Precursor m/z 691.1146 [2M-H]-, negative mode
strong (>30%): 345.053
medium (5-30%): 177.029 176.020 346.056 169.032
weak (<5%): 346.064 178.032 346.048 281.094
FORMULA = C14H13F3N2O3S
SMILES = Cc1cccc(CS(=O)(=O)Nc2cc(C(F)(F)F)c[nH]c2=O)c1
INSTRUMENT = Bruker timsTOF Pro 2
COLLISION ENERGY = 40 eV
CCS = 238.5
